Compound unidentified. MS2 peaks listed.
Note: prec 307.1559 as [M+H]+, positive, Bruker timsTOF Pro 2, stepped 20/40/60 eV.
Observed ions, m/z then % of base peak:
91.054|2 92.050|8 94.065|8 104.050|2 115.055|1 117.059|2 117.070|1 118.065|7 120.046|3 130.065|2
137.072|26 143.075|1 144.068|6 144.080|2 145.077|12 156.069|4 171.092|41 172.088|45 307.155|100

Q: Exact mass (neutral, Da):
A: 306.1481
Q: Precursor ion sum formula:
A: C18H19N4O+
Q: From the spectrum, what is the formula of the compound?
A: C18H18N4O
Q: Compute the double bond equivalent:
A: 12
Q: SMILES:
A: Cc1ccc(C(=O)NC(C)c2ccc(-n3ccnc3)cc2)cn1
